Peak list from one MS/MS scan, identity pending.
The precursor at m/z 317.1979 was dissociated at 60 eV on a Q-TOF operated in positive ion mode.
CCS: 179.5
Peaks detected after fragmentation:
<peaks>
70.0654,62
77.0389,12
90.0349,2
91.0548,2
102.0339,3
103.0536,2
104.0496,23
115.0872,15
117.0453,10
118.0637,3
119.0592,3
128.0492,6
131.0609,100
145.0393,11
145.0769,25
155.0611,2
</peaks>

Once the [M+H]+ adduct is accounted for, M = 317.1979 - 1.0073 = 316.1906 Da.
There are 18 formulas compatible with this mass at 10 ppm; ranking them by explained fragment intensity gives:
C17H24N4O2 +2.2 ppm, 98%
C10H21FN10O +7.1 ppm, 46%
C8H26FN8O2P +1.9 ppm, 40%
C12H22F2N8 -9.3 ppm, 40%
C10H24N10S 0.0 ppm, 37%
Formula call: C17H24N4O2 | +2.2 ppm | RDBE 8
Observed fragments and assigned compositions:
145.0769 C9H9N2+, loss of C8H16N2O2
131.0609 C8H7N2+, loss of C9H18N2O2
115.0872 C5H11N2O+, loss of C12H14N2O
104.0496 C7H6N+, loss of C10H19N3O2
70.0654 C4H8N+, loss of C13H17N3O2
Cleavage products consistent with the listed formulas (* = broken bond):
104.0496 *c1ccccc1C#N
70.0654 *NC(C)(C)C
Assigned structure CC(C(=O)Nc1ccccc1C#N)N(C)CC(=O)NC(C)(C)C; molecular formula C17H24N4O2.
